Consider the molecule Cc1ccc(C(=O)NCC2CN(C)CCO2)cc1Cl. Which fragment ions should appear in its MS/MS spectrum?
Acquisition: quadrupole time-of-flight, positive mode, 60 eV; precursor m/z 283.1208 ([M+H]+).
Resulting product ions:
**s (> 30 %)** 125.016 [C7H6Cl+]
**m (5–30 %)** 89.039 [C7H5+]	99.000	153.013
Ion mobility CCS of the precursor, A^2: 174.3
